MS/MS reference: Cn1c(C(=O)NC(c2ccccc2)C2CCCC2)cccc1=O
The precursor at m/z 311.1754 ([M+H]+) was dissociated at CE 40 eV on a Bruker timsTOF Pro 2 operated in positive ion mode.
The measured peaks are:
#1 Peak: 311.1769 / 4 (C19H23N2O2+)
#2 Peak: 153.0668 / 100 (C7H9N2O2+)
#3 Peak: 136.0401 / 2 (C7H6NO2+)
#4 Peak: 121.0407 / 100 (C6H5N2O+)
#5 Peak: 117.0702 / 5 (C9H9+)
#6 Peak: 110.0609 / 21 (C6H8NO+)
#7 Peak: 108.0450 / 6 (C6H6NO+)
#8 Peak: 103.0296 / 3 (C6H3N2+)
#9 Peak: 94.0295 / 10 (C5H4NO+)
#10 Peak: 91.0550 / 52 (C7H7+)
#11 Peak: 81.0702 / 4 (C6H9+)
#12 Peak: 80.0499 / 2 (C5H6N+)
